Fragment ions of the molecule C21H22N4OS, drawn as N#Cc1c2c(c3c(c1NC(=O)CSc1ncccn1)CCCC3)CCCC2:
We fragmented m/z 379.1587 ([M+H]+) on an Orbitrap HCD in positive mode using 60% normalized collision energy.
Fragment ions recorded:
189.1021	3
153.0114	10	C6H5N2OS+
125.0165	100	C5H5N2S+
113.0165	5	C4H5N2S+
110.9896	10
98.0056	12
84.9852	2
